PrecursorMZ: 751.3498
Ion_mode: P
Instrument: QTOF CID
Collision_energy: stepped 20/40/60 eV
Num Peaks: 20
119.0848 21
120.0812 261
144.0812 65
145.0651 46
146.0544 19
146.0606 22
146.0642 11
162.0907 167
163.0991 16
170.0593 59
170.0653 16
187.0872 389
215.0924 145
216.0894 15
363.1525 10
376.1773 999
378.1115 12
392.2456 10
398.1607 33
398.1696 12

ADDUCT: [2M+H]+
FORMULA: C21H21N5O2
SMILES: c12ccc(C(=O)NC(C)c3ccc(-n4cc(C(N)=O)nn4)cc3)cc1CCC2
NAME: 1-(4-{1-[(2,3-dihydro-1H-inden-5-yl)formamido]ethyl}phenyl)-1H-1,2,3-triazole-4-carboxamide
